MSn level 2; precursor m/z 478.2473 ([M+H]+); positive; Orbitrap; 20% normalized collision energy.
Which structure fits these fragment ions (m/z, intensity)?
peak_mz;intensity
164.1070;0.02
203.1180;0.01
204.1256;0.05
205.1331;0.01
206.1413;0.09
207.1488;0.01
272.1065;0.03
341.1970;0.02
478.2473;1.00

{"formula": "C23H35N5O4S", "groups": "amide; aniline nitrogen; sulfonamide; benzene ring; piperazine; pyrazole", "smiles": "CCCCNC(=O)c1cn(CCC)nc1S(=O)(=O)N1CCN(c2ccccc2OCC)CC1"}
